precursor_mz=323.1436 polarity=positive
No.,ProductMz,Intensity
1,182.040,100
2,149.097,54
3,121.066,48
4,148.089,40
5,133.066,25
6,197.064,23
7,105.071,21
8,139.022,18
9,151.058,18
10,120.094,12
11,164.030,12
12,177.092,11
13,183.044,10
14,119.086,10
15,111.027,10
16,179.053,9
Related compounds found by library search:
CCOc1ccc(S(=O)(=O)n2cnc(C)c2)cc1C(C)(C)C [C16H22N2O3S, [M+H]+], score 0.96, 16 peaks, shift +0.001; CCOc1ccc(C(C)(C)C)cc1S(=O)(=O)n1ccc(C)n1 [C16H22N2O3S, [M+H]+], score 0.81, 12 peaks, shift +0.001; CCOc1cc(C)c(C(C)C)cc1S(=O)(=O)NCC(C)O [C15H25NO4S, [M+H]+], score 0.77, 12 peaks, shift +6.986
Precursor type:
[M+H]+
So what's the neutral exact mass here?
322.1351
Proposed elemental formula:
C16H22N2O3S
Propose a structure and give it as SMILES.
CCOc1ccc(S(=O)(=O)n2ccc(C)n2)cc1C(C)(C)C
Which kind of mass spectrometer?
Bruker timsTOF Pro 2
CE:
40 eV
CCS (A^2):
175.5
